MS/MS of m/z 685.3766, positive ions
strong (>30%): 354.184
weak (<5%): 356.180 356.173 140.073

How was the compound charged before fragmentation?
[2M+Na]+
neutral_monoisotopic_mass:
331.1930
What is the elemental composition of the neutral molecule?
C15H29N3O3S
What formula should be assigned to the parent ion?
C30H58N6NaO6S2+
Count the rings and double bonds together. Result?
3
Functional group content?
amide, primary amine, sulfonamide, pyrrolidine
Which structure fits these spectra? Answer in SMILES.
CS(=O)(=O)N1CCC(CNC(=O)C(N)CC2CCCCC2)C1
Instrument:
Bruker timsTOF Pro 2
Collision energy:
40 eV
CCS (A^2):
256.6
